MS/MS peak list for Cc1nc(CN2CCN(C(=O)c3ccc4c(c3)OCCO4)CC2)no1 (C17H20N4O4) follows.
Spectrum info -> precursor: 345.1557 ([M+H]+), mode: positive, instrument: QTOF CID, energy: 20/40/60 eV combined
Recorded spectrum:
163.0395,100 107.0132,18 135.0445,17 261.1242,7 345.1564,7 79.0541,3
